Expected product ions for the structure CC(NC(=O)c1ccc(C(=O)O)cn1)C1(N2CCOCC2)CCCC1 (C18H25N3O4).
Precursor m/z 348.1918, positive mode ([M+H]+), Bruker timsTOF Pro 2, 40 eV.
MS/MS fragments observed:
67.0543	10 "C5H7+"
70.0654	2 "C4H8N+"
88.0759	34 "C4H10NO+"
93.0700	5 "C7H9+"
95.0857	100 "C7H11+"
122.0242	31 "C6H4NO2+"
149.0350	3 "C7H5N2O2+"
150.0192	40 "C7H4NO3+"
167.0459	41 "C7H7N2O3+"
